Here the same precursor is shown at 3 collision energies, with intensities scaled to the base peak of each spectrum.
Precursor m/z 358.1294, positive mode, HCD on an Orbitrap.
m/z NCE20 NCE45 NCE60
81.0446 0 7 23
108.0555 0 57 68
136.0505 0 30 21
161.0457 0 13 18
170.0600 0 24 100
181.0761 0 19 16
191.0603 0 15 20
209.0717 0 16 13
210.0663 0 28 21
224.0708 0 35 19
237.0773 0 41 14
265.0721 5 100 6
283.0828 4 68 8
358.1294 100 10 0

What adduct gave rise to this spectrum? [M+H]+. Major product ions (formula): 265.0721 C14H9N4O2+; 237.0773 C13H9N4O+; 224.0708 C14H10NO2+; 209.0717 C13H9N2O+; 191.0603 C13H7N2+; 161.0457 C7H5N4O+. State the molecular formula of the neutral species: C20H15N5O2. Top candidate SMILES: O=C(Nc1ccccc1)c1cccc(C(=O)Nc2ccc3nncn3c2)c1.
